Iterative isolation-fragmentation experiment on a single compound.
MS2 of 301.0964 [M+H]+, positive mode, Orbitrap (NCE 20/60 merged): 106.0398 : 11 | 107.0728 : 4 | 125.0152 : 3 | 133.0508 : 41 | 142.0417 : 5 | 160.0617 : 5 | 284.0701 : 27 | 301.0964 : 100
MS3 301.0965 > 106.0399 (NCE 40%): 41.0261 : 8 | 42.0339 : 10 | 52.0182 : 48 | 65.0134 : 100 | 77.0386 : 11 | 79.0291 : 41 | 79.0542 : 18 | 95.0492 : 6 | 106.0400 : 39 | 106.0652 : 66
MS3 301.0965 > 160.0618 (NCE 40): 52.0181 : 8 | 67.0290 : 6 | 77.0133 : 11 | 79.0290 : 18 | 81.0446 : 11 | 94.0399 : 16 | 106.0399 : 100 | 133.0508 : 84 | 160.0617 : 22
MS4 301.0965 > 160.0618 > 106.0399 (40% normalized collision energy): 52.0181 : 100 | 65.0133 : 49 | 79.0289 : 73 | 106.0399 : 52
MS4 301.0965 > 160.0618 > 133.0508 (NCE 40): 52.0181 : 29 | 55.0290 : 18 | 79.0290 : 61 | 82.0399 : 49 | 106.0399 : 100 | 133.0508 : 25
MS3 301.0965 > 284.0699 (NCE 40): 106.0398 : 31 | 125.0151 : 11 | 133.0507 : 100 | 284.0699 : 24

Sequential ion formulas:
C14H14ClN6+ -(C7H8ClN)-> C7H6N5+ -(C2H2N2)-> C5H4N3+
C14H14ClN6+ -(C7H8ClN)-> C7H6N5+ -(CHN)-> C6H5N4+
C14H14ClN6+ -(H3N)-> C14H11ClN5+
Which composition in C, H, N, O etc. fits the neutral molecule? C14H13ClN6
Elucidated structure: CNc1nc(Nc2ccc(C)c(Cl)c2)c2nccnc2n1
